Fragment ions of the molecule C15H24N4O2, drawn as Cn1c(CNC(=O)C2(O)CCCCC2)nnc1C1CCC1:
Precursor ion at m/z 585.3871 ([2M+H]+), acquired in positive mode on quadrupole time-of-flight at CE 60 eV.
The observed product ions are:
S, >30% | 167.1299,293.1976
M, 5-30% | 109.0645,138.1027,150.1025,193.1085,247.1539,247.1933,265.1640,275.1867
W, <5% | 110.0731,150.1255,194.1166
CCS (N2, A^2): 243.7
